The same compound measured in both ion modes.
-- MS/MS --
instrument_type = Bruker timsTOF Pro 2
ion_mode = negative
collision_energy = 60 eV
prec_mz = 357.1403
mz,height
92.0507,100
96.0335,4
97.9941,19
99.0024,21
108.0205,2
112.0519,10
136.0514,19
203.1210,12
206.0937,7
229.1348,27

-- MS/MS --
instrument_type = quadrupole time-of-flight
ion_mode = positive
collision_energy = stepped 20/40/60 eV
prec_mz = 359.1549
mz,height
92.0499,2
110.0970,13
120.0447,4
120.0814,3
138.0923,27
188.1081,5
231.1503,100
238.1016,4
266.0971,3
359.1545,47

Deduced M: 358.1476 from 357.1403 as [M-H]-; 358.1476 from 359.1549 as [M+H]+.
formula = C18H22N4O2S
fragments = from the [M-H]- precursor, 229.1348 C14H17N2O-, 99.0024 C3H3N2S-, 97.9941 C3H2N2S-, 96.0335 C4H4N2O-, 92.0507 C6H6N-
name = N-phenyl-1-{1-[(1,3-thiazol-2-yl)carbamoyl]ethyl}piperidine-4-carboxamide
smiles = CC(C(=O)Nc1nccs1)N1CCC(C(=O)Nc2ccccc2)CC1
